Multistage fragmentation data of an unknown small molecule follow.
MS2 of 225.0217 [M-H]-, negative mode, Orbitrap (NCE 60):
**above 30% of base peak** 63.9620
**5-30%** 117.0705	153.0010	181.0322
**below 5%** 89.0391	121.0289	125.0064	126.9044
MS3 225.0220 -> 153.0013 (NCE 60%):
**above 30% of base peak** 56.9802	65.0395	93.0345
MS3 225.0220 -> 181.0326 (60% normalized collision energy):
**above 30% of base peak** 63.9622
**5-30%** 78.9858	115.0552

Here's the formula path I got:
C10H9O4S- -(C3H4O2)-> C7H5O2S-
C10H9O4S- -(CO2)-> C9H9O2S-
{"formula": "C10H10O4S", "smiles": "c1c(C(=O)O)ccc2c1CCCS2(=O)=O"}
